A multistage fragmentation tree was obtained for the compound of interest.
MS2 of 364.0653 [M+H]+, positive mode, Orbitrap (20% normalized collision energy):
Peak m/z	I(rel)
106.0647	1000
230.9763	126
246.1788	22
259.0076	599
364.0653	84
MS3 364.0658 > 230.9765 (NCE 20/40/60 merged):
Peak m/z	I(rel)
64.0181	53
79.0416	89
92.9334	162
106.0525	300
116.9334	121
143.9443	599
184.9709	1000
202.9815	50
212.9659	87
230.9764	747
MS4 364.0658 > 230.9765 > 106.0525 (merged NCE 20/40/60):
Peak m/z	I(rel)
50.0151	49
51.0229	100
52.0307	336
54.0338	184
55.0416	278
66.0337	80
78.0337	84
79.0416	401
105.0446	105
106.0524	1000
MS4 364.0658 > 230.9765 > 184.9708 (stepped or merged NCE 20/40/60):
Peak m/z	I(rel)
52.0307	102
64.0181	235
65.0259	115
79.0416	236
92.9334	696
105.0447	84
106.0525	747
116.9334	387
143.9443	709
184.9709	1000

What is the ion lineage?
C16H19BrN3O2+ -(C9H11N)-> C7H8BrN2O2+ -(CH2O2)-> C6H6BrN2+
1. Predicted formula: C16H18BrN3O2
2. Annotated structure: CCOC(=O)c1nc(N(C)CCc2ccccn2)ccc1Br
